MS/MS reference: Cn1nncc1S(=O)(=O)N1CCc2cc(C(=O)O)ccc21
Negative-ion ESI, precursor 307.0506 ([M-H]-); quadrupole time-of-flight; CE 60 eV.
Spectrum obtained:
ProductMz,relative abundance
82.0412,29
86.9789,9
107.0506,3
116.0508,100
117.0583,39
146.0026,6
154.0530,3
160.0390,2
CCS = 178.9
